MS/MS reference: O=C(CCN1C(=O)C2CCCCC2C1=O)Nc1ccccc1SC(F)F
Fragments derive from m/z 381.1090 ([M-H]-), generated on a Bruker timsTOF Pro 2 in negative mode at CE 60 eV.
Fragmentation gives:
mass/charge: 124.022,134.007,152.071,160.022,178.033
Rel. Int.: 13,2,100,6,3
assignment: C6H6NS-,C7H4NS-,C8H10NO2-,-,C9H8NOS-
